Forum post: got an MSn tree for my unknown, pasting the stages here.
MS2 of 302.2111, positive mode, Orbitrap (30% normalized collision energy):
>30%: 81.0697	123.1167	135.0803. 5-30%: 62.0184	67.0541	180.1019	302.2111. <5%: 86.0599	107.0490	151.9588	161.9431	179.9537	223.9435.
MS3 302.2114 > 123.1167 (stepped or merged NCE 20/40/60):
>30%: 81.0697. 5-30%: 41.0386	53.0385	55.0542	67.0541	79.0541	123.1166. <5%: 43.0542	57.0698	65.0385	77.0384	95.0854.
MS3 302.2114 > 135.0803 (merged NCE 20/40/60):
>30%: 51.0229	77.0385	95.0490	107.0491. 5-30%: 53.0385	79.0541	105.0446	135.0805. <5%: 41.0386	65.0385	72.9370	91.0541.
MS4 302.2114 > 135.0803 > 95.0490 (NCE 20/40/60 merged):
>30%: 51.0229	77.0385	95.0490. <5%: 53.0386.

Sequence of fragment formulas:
C19H28NO2+ -(C10H13NO2)-> C9H15+
C19H28NO2+ -(C10H17NO)-> C9H11O+ -(C3H4)-> C6H7O+
Adduct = [M+H]+
Formula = C19H27NO2
Smiles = CCC(Oc1ccccc1)C(=O)NC(C)C1CC2CCC1C2
